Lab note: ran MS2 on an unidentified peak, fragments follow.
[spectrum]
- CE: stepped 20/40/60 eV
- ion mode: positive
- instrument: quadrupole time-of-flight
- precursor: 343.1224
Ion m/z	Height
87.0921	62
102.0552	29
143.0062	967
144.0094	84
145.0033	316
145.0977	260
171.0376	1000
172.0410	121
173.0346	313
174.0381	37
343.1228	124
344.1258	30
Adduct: [M+H]+
Neutral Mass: 342.1146
Precursor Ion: C16H21ClFN2O3+
Fragments: 171.0376 C9H9ClF+; 145.0977 C6H13N2O2+; 87.0921 C4H11N2+
Formula: C16H20ClFN2O3
Rdbe: 7
Groups: amide, alcohol, benzene ring, piperazine, aryl fluoride, aryl chloride
Smiles: CC(C)(C(=O)N1CCN(C(=O)CO)CC1)c1ccc(Cl)cc1F
